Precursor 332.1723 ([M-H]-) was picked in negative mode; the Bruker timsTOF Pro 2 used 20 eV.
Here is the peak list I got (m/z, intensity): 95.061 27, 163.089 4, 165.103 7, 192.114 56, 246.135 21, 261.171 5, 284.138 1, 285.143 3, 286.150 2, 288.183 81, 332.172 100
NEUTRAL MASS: 333.1801
FRAGMENTS: 288.183 C15H22N5O-, 246.135 C12H16N5O-, 192.114 C10H14N3O-, 165.103 C9H13N2O-, 95.061 C5H7N2-
FORMULA: C16H23N5O3
RDBE: 8
SMILES: Cc1cc(C)n(C(C)CC(=O)Nc2cnn(C(C)(C)C(=O)O)c2)n1
